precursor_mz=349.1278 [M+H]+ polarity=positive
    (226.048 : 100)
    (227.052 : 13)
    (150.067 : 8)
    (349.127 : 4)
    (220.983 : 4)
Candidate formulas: C17H15F3N4O (+2.1 ppm), C19H21FO3S (+2.8 ppm), C8H22Cl2N8O3 (+3.8 ppm); 88 CHNOPSFCl formulas within 10 ppm
Which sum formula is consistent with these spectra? C17H15F3N4O
Which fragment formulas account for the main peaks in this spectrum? 226.048 C11H7F3NO+; 150.067 C7H8N3O+
Substructures: amide, benzene ring, indole, trifluoromethyl
Proposed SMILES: CN(Cc1cnccn1)C(=O)c1cc2cc(C(F)(F)F)ccc2n1C
Substance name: N,1-dimethyl-N-[(pyrazin-2-yl)methyl]-5-(trifluoromethyl)-1H-indole-2-carboxamide
Instrument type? Bruker timsTOF Pro 2
Collision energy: 20 eV
Collision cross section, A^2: 182.3
